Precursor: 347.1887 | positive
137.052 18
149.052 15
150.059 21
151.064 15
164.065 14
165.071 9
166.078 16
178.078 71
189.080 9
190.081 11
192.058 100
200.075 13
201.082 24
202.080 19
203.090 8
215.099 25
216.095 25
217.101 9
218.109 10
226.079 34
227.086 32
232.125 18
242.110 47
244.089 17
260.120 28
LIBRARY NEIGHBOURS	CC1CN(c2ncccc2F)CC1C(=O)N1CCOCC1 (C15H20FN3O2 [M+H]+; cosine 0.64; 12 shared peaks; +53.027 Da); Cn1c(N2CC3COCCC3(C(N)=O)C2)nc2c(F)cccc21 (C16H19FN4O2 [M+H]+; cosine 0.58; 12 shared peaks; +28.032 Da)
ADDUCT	[M+H]+
FORMULA	C18H23FN4O2
PRECURSOR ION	C18H24FN4O2+
FRAGMENTS	242.110 C14H13FN3+; 226.079 C13H9FN3+; 178.078 C9H9FN3+
SMILES	CC1CN(c2nc3c(F)cccc3n2C)CC1C(=O)N1CCOCC1
NAME	4-fluoro-1-methyl-2-[(3S,4S)-3-methyl-4-(morpholine-4-carbonyl)pyrrolidin-1-yl]-1H-1,3-benzodiazole
INSTRUMENT	Bruker timsTOF Pro 2
COLLISION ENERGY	60 eV
CCS	178.8
